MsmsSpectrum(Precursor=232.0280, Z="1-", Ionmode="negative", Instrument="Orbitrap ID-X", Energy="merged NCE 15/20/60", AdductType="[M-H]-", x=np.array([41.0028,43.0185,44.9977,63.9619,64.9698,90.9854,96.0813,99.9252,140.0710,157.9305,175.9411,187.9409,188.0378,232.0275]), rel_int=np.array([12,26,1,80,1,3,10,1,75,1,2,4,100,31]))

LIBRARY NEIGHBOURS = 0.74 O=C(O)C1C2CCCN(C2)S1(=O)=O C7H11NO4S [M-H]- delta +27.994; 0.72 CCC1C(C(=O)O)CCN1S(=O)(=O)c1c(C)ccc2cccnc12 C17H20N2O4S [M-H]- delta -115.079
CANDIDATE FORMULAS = C10H8N3O2P (-0.6 ppm), C8H11NO5S (-2.2 ppm), C5H9F2NO7 (+2.4 ppm), C6H5F2N5O3 (-3.3 ppm); 8 CHNOPSFCl formulas within 5 ppm
FORMULA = C8H11NO5S
FRAGMENTS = 188.0378 C7H10NO3S-; 140.0710 C7H10NO2-; 96.0813 C6H10N-; 90.9854 C2H3O2S-; 63.9619 O2S-; 43.0185 C2H3O-; 41.0028 C2HO-
SMILES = CC1(C)C(C(=O)O)N2C(=O)CC2S1(=O)=O
NAME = Sulbactam
